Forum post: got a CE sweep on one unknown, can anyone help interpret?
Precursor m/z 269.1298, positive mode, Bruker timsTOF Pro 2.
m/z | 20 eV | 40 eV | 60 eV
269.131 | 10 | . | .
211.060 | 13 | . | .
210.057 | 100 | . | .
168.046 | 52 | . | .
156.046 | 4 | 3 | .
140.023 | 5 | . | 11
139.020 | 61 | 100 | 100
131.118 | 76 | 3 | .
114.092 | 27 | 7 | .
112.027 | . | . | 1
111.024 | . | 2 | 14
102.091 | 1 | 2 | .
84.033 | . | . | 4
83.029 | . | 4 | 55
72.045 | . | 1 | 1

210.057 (C10H9FNO3+) dominates at low energy and 139.020 (C7H4FO2+) at high energy.
{"adduct": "[M+H]+", "fragments": "210.057 C10H9FNO3+, 168.046 C8H7FNO2+, 139.020 C7H4FO2+, 131.118 C6H15N2O+, 114.092 C6H12NO+, 111.024 C6H4FO+, 83.029 C5H4F+", "formula": "C13H17FN2O3", "smiles": "CCCNC(=O)CCNC(=O)c1c(O)cccc1F"}
